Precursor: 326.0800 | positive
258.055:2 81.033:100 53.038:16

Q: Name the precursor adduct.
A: [M+H]+
Q: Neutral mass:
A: 325.0730
Q: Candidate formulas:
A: C10H19ClF3NO3S (+0.3 ppm), C16H12ClN5O (-1.0 ppm), C12H13FN5O3P (-3.9 ppm); 39 CHNOPSFCl formulas within 5 ppm
Q: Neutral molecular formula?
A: C16H12ClN5O
Q: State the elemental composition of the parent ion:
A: C16H13ClN5O+
Q: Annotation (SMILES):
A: Clc1ccccc1-n1ncc2c(NCc3ccco3)ncnc21
Q: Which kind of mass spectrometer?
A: Orbitrap ID-X
Q: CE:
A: 60% (normalized)
